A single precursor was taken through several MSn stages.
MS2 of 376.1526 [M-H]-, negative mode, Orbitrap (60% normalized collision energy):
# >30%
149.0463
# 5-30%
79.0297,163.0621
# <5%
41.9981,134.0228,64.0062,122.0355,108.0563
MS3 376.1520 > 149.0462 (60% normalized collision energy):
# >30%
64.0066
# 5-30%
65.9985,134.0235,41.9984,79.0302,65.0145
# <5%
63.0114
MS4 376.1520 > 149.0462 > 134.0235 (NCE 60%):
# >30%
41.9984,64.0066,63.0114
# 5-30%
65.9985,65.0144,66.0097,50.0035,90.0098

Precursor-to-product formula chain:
C19H18N7O2- -(C13H13N3O)-> C6H5N4O- -(CH3)-> C5H2N4O-
- Elemental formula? C19H19N7O2
- SMILES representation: Cc1cc(NC(=O)Cn2cnc3c(cnn3C)c2=O)n(Cc2ccccc2)n1
